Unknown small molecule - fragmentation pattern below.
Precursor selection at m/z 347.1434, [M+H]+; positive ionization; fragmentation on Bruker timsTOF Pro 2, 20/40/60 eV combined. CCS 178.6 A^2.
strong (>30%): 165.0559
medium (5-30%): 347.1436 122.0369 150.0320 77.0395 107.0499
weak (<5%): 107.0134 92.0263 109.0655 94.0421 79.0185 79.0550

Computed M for [M+H]+: 347.1434 - 1.0073 = 346.1361
Exam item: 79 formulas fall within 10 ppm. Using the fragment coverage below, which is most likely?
C14H25ClF2O5 +0.8 ppm, 100%
C11H22N8OS2 +0.9 ppm, 100%
C18H22N2O3S +2.9 ppm, 100%
C10H18N8O6 +3.4 ppm, 100%
Both C18H22N2O3S and C10H18N8O6 account for the product ions equally. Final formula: C18H22N2O3S (+2.9 ppm, RDBE 9).
My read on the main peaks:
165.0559 C9H9O3+, loss of C9H14N2S
122.0369 C7H6O2+, loss of C11H17N2OS
107.0499 C7H7O+, loss of C11H16N2O2S
92.0263 C6H4O+, loss of C12H19N2O2S
77.0395 C6H5+, loss of C12H18N2O3S; phenyl
Substructure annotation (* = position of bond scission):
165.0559 *C(=O)c1cc(OC)ccc1OC
Record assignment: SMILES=COc1ccc(OC)c(C(=O)N2CCC(c3nc(C)cs3)CC2)c1; formula=C18H22N2O3S
